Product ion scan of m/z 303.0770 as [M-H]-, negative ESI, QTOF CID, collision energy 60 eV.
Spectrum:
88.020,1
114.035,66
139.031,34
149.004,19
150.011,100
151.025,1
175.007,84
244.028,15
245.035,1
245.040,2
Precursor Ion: C13H12ClN6O-
Formula: C13H13ClN6O
Rdbe: 10
Groups: amide; benzene ring; indole; aryl chloride
Smiles: CC(NC(=O)c1cc2cc(Cl)ccc2[nH]1)c1nnnn1C
